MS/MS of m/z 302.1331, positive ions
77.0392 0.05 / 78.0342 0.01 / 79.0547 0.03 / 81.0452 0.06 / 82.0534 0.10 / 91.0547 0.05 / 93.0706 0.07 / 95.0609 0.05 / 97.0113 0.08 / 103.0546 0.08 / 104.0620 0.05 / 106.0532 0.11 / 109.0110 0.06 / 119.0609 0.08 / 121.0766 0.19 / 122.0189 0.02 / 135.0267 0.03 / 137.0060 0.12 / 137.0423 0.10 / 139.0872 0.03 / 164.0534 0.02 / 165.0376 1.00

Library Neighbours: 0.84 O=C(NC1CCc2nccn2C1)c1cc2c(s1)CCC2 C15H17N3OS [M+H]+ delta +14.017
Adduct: [M+H]+
Neutral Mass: 301.1249
Formula: C16H19N3OS
Fragments: 165.0376 C9H9OS+; 137.0423 C8H9S+; 137.0060 C7H5OS+; 121.0766 C7H9N2+; 119.0609 C7H7N2+; 106.0532 C6H6N2+; 97.0113 C5H5S+; 82.0534 C4H6N2+
Smiles: O=C(NC1CCc2nccn2C1)c1cc2c(s1)CCCC2
Instrument: Bruker timsTOF Pro 2
Collision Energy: 60 eV
Ccs: 176.1
